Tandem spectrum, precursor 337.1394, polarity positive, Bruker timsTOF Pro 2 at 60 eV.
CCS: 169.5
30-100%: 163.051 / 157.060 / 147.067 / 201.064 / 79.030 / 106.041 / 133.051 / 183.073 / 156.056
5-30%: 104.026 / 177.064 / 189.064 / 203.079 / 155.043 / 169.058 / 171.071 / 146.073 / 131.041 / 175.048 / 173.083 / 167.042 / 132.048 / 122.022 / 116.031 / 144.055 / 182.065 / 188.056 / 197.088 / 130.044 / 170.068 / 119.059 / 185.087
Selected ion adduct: [M+H]+. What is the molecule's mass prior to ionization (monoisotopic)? 336.1310. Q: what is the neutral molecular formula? C15H15F3N6. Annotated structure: Cn1cc(C(F)(F)F)nc1C1CCCN(c2nccnc2C#N)C1.
